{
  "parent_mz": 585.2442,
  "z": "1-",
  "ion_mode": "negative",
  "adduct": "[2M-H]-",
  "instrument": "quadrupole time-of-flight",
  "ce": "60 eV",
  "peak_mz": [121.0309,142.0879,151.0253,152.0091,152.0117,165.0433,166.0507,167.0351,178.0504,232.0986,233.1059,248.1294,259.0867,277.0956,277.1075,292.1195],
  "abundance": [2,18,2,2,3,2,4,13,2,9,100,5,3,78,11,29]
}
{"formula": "C15H19NO5", "fragments": "292.1195 C15H18NO5-; 277.1075 C15H17O5-; 248.1294 C14H18NO3-; 232.0986 C13H14NO3-; 142.0879 C7H12NO2-", "smiles": "COc1ccc(O)c(C(=O)N2CCC(CC(=O)O)CC2)c1"}
